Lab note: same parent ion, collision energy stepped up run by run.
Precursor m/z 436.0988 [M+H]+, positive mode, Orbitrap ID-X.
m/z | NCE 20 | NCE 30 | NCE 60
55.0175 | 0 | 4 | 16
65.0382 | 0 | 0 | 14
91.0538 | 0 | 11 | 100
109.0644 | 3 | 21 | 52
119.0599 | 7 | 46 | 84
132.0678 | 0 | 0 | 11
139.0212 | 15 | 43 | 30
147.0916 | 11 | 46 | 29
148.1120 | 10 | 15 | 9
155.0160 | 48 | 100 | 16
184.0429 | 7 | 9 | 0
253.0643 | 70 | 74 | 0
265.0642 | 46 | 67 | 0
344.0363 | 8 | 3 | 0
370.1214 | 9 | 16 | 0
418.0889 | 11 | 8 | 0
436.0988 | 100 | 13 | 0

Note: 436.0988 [C19H22N3O5S2+] is the top peak at low CE, replaced by 91.0538 [C7H7+] once the energy is high.
{"formula": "C19H21N3O5S2", "name": "4-METHYL-N-(2-{3-[(4-METHYLBENZENESULFONYL)METHYL]-1,2,4-OXADIAZOL-5-YL}ETHYL)BENZENE-1-SULFONAMIDE", "smiles": "Cc1ccc(S(=O)(=O)Cc2noc(CCNS(=O)(=O)c3ccc(C)cc3)n2)cc1"}
